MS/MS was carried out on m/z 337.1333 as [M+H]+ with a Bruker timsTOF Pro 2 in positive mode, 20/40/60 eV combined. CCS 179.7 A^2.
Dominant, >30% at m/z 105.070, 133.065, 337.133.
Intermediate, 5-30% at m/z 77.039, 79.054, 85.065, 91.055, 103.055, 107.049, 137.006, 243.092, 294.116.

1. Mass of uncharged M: 336.1256
2. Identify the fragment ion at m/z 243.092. C9H15N4O2S+
3. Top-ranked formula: C15H20N4O3S
4. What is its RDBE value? 8
5. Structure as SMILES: OC(COc1ccccc1)CSc1nnnn1CC1CCCO1
